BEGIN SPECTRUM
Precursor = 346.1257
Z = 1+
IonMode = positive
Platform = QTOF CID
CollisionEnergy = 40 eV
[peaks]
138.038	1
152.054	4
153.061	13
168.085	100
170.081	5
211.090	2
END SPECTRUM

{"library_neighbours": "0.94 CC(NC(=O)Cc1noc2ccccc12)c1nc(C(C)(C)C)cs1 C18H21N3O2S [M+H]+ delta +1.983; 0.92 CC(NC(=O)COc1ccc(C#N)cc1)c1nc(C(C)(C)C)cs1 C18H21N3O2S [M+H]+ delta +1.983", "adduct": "[M+H]+", "formula": "C14H23N3O3S2", "fragments": "168.085 C9H14NS+, 153.061 C8H11NS+, 152.054 C8H10NS+", "rdbe": "5", "smiles": "C1CC(NC(=O)NC(C)c2nc(C(C)(C)C)cs2)CS1(=O)=O"}
